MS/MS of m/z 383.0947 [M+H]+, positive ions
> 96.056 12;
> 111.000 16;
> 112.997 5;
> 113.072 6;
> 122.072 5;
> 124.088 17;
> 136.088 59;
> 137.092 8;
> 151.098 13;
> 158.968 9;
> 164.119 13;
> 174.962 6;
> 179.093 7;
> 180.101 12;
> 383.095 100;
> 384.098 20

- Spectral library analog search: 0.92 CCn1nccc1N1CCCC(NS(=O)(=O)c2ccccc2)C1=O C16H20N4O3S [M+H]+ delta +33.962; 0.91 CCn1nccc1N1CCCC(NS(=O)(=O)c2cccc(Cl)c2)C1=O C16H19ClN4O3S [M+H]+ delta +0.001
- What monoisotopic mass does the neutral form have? 382.0866
- Give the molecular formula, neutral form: C16H19ClN4O3S
- Determine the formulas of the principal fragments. 136.088 C7H10N3+; 124.088 C6H10N3+; 111.000 C6H4Cl+
- Structure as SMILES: CCn1nccc1N1CCCC(NS(=O)(=O)c2ccc(Cl)cc2)C1=O
- Instrument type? Bruker timsTOF Pro 2
- Which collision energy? stepped 20/40/60 eV
- Collision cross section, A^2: 187.8
